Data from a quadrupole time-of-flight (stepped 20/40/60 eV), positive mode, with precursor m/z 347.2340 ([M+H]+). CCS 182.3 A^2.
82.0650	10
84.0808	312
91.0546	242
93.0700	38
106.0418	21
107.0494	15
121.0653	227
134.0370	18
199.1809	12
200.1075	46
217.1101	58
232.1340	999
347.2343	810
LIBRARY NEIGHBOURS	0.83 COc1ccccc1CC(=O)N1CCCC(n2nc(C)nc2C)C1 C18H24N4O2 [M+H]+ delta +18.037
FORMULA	C20H30N2O3
DIAGNOSTIC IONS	91.0546 = benzyl/tropylium
SMILES	COc1ccccc1CC(=O)N1CCCC1CN1CC(C)OC(C)C1
